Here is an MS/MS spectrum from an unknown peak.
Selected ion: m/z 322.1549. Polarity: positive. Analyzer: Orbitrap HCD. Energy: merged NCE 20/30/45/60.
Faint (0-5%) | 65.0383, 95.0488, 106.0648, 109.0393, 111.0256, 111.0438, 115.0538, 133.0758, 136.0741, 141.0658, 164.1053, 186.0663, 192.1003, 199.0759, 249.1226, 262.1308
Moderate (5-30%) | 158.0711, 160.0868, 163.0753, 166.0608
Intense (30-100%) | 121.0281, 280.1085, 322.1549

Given [M+H]+, one obtains M = 322.1549 - 1.0073 = 321.1476 Da.
Exam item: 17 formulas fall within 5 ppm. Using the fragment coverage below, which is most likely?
C19H19N3O2 -0.3 ppm, 94%
C10H21FN7O2P -0.7 ppm, 84%
C9H17F2N9O2 +0.9 ppm, 85%
The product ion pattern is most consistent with C19H19N3O2 (mass error -0.3 ppm, RDBE 12).
Diagnostic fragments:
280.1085 C16H14N3O2+, loss of propene (C3H6)
163.0753 C10H11O2+, loss of C9H9N3
160.0868 C9H10N3+, loss of C10H10O2
158.0711 C9H8N3+, loss of C10H12O2
121.0281 C7H5O2+, loss of C12H15N3
Fragment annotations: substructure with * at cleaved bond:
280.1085 *Oc1ccc(C(=O)Nc2cccc(-c3ccn[nH]3)c2)cc1
163.0753 *C(=O)c1ccc(OC(C)C)cc1
160.0868 *Nc1cccc(-c2ccn[nH]2)c1
158.0711 *Nc1cccc(-c2ccn[nH]2)c1
Output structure CC(C)Oc1ccc(C(=O)Nc2cccc(-c3ccn[nH]3)c2)cc1, formula C19H19N3O2.
